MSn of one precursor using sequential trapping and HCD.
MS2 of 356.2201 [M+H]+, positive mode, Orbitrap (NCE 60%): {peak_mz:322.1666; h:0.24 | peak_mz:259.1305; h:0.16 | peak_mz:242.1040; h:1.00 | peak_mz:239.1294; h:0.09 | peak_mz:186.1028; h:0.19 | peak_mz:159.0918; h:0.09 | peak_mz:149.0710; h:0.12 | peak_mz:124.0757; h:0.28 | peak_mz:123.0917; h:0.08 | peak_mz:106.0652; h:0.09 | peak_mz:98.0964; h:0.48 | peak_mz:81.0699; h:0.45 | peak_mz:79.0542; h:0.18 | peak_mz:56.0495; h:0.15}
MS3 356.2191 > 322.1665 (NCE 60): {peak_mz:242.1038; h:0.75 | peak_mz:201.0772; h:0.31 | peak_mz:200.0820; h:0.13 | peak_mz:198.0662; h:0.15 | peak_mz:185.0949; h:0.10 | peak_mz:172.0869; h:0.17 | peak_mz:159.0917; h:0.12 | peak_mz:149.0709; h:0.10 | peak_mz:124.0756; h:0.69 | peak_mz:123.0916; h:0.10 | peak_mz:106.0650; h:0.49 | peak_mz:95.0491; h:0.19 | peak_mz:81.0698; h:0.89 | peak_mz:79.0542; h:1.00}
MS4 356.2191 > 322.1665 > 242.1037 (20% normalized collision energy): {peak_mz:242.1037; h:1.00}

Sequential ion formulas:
C18H26N7O+ -(H6N2)-> C18H20N5O+ -(C6H8)-> C12H12N5O+
{"formula": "C18H25N7O", "class": "Carboxylic acid derivatives", "smiles": "Cc1ccc(Nc2cc(NC3CCCCC3N)nnc2C(N)=O)nc1C"}
